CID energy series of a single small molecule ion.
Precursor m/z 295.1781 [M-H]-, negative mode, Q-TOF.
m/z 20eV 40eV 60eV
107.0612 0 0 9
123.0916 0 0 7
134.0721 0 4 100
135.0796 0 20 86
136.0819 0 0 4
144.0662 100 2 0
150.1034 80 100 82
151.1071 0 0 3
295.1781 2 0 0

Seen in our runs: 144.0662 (C6H10NO3-) tops the low-energy scan, 134.0721 (C7H8N3-) tops the high-energy scan.
1. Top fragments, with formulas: 150.1034 C8H12N3-; 144.0662 C6H10NO3-; 134.0721 C7H8N3-
2. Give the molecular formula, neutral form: C14H24N4O3
3. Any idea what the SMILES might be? c1(C(C)(C)C)ncc(NC(=O)NC(CO)CCOC)cn1
